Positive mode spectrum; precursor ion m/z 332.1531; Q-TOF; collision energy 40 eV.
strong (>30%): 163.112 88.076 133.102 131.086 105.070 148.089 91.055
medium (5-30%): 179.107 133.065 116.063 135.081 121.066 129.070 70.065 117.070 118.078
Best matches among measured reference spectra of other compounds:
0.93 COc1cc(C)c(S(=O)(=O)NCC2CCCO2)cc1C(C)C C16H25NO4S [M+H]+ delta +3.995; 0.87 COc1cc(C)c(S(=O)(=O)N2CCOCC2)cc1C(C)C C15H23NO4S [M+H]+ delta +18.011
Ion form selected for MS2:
[M+H]+
MolecularFormula:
C15H25NO5S
Any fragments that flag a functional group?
91.055 = benzyl/tropylium
Translate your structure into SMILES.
COc1cc(C)c(S(=O)(=O)N(CCO)CCO)cc1C(C)C
